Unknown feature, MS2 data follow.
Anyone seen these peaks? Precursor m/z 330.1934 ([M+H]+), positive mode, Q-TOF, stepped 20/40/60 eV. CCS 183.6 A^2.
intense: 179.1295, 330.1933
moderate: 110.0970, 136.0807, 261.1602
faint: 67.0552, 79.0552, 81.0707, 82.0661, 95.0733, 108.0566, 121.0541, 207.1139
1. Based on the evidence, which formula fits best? C17H23N5O2
2. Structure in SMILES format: COc1ccc(NC(=O)CN2CCCC(Cn3cncn3)C2)cc1
